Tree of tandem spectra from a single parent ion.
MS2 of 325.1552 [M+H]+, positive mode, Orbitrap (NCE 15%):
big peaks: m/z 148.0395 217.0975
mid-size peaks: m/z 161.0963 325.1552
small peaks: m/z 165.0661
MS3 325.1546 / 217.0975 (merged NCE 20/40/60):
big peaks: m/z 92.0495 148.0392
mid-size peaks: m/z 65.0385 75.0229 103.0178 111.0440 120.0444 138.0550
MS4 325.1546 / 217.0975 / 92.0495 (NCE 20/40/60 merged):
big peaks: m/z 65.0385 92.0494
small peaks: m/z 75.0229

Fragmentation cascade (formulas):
C19H21N2O3+, minus C7H8O gives C12H13N2O2+, minus C6H7NO2 gives C6H6N+
Q: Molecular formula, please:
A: C19H20N2O3
Q: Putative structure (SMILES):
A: COc1ccccc1C1CCCN1C(=O)c1cccc(C(N)=O)c1
Q: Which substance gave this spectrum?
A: 3-[2-(2-methoxyphenyl)pyrrolidine-1-carbonyl]benzamide
